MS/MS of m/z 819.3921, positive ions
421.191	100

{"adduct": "[2M+Na]+", "neutral_mass": "398.2006", "formula": "C23H27FN2O3", "instrument": "Bruker timsTOF Pro 2", "collision_energy": "60 eV", "ccs": "274.1"}
